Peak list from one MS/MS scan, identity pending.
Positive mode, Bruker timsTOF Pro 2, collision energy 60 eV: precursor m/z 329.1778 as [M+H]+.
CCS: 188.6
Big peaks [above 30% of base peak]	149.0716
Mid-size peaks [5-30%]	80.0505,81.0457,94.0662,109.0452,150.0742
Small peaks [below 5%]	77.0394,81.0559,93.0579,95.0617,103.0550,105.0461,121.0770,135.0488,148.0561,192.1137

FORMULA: C18H21FN4O
SMILES: Cn1nc(C(=O)N2CCNCC2c2cccc(F)c2)cc1C1CC1
